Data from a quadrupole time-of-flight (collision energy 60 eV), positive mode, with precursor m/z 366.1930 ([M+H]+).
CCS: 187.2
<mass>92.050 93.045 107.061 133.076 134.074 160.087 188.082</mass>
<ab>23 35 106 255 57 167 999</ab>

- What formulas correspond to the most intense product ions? 188.082 C10H10N3O+, 160.087 C9H10N3+, 133.076 C8H9N2+
- Annotate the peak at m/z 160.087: C9H10N3+
- Provide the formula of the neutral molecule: C20H23N5O2
- Structure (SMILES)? Cc1cc(C)n2nc(C)c(C(=O)N3CCC(Oc4ccccn4)CC3)c2n1
